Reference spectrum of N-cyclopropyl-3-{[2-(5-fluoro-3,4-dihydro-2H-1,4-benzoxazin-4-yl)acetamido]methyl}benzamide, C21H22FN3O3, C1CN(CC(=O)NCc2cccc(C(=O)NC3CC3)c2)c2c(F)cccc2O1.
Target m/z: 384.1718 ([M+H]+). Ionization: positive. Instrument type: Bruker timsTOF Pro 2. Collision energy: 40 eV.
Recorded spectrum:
strong (>30%): 166.067
medium (5-30%): 164.051
weak (<5%): 138.036 150.035 151.043 138.072
Collision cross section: 186.4
